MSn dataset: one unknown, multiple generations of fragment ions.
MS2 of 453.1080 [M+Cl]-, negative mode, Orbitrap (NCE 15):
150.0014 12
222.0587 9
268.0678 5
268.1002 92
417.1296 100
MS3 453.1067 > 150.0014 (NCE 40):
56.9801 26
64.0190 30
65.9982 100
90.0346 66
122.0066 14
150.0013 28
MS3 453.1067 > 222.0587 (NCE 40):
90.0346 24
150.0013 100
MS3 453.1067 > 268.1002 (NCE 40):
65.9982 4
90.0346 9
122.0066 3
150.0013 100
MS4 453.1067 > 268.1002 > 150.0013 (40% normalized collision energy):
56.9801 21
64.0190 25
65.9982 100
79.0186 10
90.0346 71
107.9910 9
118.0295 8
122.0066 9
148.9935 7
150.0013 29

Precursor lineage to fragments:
C21H26ClN2O3S2- -(C14H22ClNO2S)-> C7H4NOS-
C21H26ClN2O3S2- -(C10H14ClNOS)-> C11H12NO2S-
C21H26ClN2O3S2- -(C8H8ClNS)-> C13H18NO3S- -(C6H14O2)-> C7H4NOS-
Q: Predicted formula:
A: C21H26N2O3S2
Q: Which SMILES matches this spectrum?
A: CCOC(=O)c1c(NC(=S)NCc2ccccc2)sc2c1CC(C)(CC)OC2
